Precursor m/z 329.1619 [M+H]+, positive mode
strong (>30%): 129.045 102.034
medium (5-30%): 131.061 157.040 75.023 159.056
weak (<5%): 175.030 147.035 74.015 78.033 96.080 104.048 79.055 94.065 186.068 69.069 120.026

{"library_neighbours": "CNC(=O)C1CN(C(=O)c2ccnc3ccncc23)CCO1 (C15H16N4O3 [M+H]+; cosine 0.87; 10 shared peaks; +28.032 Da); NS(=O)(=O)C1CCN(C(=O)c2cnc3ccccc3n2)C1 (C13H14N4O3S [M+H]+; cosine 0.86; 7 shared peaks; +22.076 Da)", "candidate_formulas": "C17H20N4O3 (+3.3 ppm), C14H30ClO4P (-7.3 ppm), C10H17FN10O2 (+8.0 ppm); 43 CHNOPSFCl formulas within 10 ppm", "formula": "C17H20N4O3", "smiles": "CNC(=O)CC1(O)CCCN(C(=O)c2ccnc3ccncc23)C1", "instrument": "Bruker timsTOF Pro 2", "collision_energy": "60 eV", "ccs": "172.5"}
